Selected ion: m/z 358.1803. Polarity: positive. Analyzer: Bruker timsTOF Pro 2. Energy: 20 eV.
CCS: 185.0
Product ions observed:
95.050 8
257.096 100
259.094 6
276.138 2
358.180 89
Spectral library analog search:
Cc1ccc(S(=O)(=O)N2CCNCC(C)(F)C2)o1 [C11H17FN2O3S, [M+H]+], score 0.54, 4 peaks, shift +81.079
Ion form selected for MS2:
[M+H]+
Which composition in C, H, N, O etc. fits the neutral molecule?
C16H27N3O4S
Report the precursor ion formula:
C16H28N3O4S+
Putative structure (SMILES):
CCN(CC)C(=O)CN1CCCN(S(=O)(=O)c2ccc(C)o2)CC1
